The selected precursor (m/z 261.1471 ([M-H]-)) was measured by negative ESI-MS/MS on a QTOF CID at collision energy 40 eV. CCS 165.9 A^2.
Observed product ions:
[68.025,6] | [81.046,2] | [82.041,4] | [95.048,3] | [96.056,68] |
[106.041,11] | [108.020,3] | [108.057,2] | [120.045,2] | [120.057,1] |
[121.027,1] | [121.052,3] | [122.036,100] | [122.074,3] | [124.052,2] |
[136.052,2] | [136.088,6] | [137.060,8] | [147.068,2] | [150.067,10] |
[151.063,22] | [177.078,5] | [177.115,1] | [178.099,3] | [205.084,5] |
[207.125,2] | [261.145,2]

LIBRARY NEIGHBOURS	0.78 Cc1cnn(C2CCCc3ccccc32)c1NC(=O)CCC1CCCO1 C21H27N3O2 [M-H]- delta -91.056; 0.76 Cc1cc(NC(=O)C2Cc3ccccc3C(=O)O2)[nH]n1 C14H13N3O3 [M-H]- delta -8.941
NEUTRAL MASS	262.1542
CANDIDATE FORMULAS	C14H21F3O (-0.3 ppm), C12H18N6O (+0.6 ppm), C12H26N2S2 (+2.4 ppm), C7H18F4N6 (+5.6 ppm); 12 CHNOPSFCl formulas within 10 ppm
FORMULA	C12H18N6O
FRAGMENTS	136.088 C7H10N3-; 122.036 C5H4N3O-; 106.041 C5H4N3-; 96.056 C4H6N3-; 68.025 C2H2N3-
SMILES	C(=O)(Cn1ccnn1)Nc1cc(C)nn1C(C)(C)C
NAME	N-(1-tert-butyl-3-methyl-1H-pyrazol-5-yl)-2-(1H-1,2,3-triazol-1-yl)acetamide
